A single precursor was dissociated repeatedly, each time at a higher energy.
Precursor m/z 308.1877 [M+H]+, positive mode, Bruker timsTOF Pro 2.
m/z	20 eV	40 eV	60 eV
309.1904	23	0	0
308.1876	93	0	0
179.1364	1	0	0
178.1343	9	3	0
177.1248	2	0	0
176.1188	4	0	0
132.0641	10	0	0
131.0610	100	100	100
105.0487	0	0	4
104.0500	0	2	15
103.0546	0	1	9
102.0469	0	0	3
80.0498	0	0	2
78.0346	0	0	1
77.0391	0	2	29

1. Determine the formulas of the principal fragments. 131.0610 C8H7N2+, 104.0500 C7H6N+, 77.0391 C6H5+
2. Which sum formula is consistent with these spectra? C18H21N5
3. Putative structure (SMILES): c1cc(CN2CCN(Cc3ccncc3)CC2)c2[nH]ncc2c1
